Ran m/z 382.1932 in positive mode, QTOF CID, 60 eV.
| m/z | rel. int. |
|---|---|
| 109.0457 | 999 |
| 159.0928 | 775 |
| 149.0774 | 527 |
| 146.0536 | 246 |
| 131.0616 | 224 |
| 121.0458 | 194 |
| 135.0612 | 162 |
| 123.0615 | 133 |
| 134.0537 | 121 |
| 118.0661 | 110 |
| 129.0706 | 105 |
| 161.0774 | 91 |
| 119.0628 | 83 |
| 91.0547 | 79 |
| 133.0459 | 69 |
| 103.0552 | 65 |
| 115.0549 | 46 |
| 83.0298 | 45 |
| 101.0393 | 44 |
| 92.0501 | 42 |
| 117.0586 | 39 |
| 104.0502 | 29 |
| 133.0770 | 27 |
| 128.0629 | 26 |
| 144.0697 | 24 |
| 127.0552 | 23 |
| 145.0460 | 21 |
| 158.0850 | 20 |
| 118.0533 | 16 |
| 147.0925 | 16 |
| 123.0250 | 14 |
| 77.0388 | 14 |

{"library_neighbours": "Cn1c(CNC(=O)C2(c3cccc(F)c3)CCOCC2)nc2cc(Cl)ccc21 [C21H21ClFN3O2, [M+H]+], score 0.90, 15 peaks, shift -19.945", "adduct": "[M+H]+", "neutral_mass": "381.1853", "formula": "C22H24FN3O2", "precursor_ion": "C22H25FN3O2+", "smiles": "CCn1c(CNC(=O)C2(c3cccc(F)c3)CCOCC2)nc2ccccc21"}
